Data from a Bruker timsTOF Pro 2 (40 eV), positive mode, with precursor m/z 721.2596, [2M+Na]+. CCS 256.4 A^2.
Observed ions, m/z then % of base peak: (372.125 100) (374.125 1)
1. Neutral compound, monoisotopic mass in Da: 349.1348
2. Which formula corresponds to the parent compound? C18H23NO4S
3. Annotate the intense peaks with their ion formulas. 372.125 C18H23NNaO4S+
